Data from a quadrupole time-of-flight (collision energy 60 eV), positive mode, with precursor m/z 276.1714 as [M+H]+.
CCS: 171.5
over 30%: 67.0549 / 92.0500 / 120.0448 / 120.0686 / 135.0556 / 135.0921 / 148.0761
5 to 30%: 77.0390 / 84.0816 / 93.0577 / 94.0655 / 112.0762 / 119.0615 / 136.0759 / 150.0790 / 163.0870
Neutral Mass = 275.1634
Formula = C15H21N3O2
Rdbe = 7
Groups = amide, primary amine, aniline nitrogen, benzene ring
Smiles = c1(NC(=O)C2CCC(N)C2)ccc2c(c1)N(C)CCO2
Name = 3-amino-N-(4-methyl-3,4-dihydro-2H-1,4-benzoxazin-6-yl)cyclopentane-1-carboxamide
